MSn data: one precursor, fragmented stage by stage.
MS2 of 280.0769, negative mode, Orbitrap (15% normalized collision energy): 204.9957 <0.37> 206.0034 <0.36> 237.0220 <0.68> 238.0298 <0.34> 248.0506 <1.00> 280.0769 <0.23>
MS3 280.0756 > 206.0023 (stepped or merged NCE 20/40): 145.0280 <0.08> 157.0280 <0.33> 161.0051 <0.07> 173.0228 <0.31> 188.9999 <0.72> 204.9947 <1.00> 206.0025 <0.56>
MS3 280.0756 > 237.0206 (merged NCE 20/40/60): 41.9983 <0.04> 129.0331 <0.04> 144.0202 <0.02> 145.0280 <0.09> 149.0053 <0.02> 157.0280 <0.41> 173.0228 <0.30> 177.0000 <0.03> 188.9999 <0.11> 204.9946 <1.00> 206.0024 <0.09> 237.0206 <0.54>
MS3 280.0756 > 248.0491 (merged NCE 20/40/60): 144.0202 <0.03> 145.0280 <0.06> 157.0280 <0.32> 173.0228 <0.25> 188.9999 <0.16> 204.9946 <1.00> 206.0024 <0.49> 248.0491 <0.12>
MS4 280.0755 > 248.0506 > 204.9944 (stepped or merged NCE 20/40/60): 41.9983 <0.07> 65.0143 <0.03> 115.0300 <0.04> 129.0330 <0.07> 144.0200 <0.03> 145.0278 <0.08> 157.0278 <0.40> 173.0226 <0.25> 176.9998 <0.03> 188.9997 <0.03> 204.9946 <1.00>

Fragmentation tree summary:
C12H14N3O3S- -(C4H10O)-> C8H4N3O2S-
C12H14N3O3S- -(C3H7)-> C9H7N3O3S-
C12H14N3O3S- -(CH4O)-> C11H10N3O2S- -(C3H7)-> C8H3N3O2S-
1. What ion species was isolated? [M-H]-
2. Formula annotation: C12H15N3O3S
3. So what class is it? Organoheterocyclic compounds > Benzimidazoles
4. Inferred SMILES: CCC[S+]([O-])c1ccc2nc(NC(=O)OC)[nH]c2c1
5. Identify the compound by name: Ricobendazole
6. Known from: Penicillium solitum
